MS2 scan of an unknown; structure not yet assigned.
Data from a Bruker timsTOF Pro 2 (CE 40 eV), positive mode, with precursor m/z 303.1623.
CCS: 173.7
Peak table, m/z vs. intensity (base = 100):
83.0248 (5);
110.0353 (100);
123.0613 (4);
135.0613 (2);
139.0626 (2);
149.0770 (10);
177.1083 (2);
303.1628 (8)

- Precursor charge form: [M+H]+
- Elemental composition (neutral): C16H19FN4O
- Compound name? 4-(4-fluoro-2-methylphenyl)-1-(1-methyl-1H-1,2,4-triazole-3-carbonyl)piperidine
- Predicted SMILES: Cc1cc(F)ccc1C1CCN(C(=O)c2ncn(C)n2)CC1
